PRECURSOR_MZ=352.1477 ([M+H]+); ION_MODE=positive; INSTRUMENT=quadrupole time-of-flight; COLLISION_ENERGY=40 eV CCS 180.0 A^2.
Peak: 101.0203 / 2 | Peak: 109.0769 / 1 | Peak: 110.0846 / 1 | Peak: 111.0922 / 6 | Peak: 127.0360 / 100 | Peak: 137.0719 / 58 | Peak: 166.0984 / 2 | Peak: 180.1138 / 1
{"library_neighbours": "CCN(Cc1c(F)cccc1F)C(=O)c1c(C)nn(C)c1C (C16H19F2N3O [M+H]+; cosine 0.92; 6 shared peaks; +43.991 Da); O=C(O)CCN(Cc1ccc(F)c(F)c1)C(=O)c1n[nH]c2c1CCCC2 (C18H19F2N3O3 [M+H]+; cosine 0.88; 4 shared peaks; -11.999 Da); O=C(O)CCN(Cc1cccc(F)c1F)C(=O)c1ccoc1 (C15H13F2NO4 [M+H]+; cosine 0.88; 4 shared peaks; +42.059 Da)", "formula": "C17H19F2N3O3", "fragments": "127.0360 C7H5F2+; 111.0922 C6H11N2+", "smiles": "c1(C(=O)N(CCC(=O)O)Cc2ccc(F)c(F)c2)c(C)nn(C)c1C"}
